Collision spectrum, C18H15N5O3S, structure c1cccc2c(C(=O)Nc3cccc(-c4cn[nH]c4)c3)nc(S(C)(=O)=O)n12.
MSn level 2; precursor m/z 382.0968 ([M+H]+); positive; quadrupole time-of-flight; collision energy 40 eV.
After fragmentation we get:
(104.037 4), (144.032 4), (145.040 7) "C8H5N2O+", (223.018 100), (225.015 6)
Ion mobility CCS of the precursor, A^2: 207.5
